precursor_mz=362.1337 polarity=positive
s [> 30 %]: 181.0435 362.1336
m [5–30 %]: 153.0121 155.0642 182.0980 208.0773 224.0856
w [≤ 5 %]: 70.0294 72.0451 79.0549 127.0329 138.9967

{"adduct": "[M+H]+", "candidate_formulas": "C18H20FN3O2S (+1.1 ppm), C15H24ClF4NS (+2.8 ppm), C9H19F3N7O3P (+7.0 ppm), C12H20ClF4N5O (-7.8 ppm), C13H18ClF2N7O (+9.6 ppm); 87 CHNOPSFCl formulas within 10 ppm", "formula": "C18H20FN3O2S", "fragments": "224.0856 C10H14N3OS+; 208.0773 C11H11FNO2+; 182.0980 C10H13FNO+; 181.0435 C8H9N2OS+; 155.0642 C7H11N2S+; 153.0121 C6H5N2OS+; 127.0329 C5H7N2S+; 70.0294 C3H4NO+", "smiles": "O=C(Nc1nc2c(s1)CCCC2)N1CCOCC1c1ccc(F)cc1", "instrument": "Bruker timsTOF Pro 2", "collision_energy": "20/40/60 eV combined", "ccs": "184.2"}
